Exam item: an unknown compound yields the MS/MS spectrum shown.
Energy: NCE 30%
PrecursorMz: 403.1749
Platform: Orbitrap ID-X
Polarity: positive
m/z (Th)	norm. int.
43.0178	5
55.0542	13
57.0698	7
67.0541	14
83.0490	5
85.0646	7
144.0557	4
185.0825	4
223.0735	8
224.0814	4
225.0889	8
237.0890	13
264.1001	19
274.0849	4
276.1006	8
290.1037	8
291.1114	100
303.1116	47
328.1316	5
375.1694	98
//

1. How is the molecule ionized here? [M+H]+
2. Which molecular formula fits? C19H18N10O
3. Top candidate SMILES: c1nn(C2CCOCC2)cc1Nc1ncc2nnn(-c3ccc4cn[nH]c4c3)c2n1
4. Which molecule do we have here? GCN2-IN-1
